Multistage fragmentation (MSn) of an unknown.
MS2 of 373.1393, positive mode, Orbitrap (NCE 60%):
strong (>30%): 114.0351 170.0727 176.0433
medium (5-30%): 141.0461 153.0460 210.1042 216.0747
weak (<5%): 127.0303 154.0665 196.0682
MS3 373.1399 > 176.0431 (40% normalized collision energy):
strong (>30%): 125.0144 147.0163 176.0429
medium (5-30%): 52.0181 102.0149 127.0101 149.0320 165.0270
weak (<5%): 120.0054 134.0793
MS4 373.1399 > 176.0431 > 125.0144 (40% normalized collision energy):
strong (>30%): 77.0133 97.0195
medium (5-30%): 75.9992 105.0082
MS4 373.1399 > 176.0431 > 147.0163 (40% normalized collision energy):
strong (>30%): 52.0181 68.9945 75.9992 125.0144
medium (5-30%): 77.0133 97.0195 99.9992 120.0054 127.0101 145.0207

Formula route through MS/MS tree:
C15H17F4N6O+ -(C9H12FN3O)-> C6H5F3N3+ -(CH3N)-> C5H2F3N2+
Adduct: [M+H]+
Formula: C15H16F4N6O
Smiles: Cc1nc(N(C)CC2CN(c3cc(C(F)(F)F)ncn3)C2)[nH]c(=O)c1F
